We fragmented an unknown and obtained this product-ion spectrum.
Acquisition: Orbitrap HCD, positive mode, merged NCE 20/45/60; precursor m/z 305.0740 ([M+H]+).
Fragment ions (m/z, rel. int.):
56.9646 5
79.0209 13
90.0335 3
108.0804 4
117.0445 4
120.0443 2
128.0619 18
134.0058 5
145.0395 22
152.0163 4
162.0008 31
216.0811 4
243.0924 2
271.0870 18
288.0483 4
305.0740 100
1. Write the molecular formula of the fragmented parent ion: C18H13N2OS+
2. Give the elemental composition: C18H12N2OS
3. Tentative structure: O=c1c2ccccc2nc(S)n1-c1cccc2ccccc12
